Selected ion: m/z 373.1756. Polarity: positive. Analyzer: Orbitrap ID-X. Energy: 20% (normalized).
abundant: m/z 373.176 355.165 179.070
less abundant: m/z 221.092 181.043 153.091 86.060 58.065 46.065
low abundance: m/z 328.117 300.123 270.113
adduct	[M+H]+
neutral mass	372.1685
precursor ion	C20H25N2O5+
fragments	355.165 C20H23N2O4+; 221.092 C11H13N2O3+; 179.070 C10H11O3+; 153.091 C9H13O2+; 58.065 C3H8N+
neutral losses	H2O (water) to 355.165
formula	C20H24N2O5
rdbe	10
groups	amide; methoxy; benzene ring
smiles	COc1cc(C(=O)Nc2cccc(OCC(=O)N(C)C)c2)cc(OC)c1C
